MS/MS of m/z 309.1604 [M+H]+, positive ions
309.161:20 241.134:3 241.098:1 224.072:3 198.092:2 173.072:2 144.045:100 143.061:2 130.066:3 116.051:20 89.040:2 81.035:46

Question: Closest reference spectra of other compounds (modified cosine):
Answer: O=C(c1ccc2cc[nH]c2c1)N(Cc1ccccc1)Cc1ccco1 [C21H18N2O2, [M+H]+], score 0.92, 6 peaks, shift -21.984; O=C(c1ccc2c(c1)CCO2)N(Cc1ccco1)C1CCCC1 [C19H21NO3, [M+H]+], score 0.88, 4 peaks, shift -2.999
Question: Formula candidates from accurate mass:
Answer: C16H21FN2O3 (-1.6 ppm), C19H20N2O2 (+2.1 ppm), C9H21FN8OS (-3.8 ppm), C14H18F2N6 (-9.7 ppm); 26 CHNOPSFCl formulas within 10 ppm
Question: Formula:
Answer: C19H20N2O2
Question: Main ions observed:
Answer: 224.072 C14H10NO2+; 144.045 C9H6NO+; 116.051 C8H6N+; 81.035 C5H5O+
Question: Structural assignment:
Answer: O=C(c1ccc2cc[nH]c2c1)N(Cc1ccco1)C1CCCC1
Question: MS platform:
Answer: Bruker timsTOF Pro 2
Question: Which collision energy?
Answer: 20/40/60 eV combined
Question: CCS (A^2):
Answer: 174.1
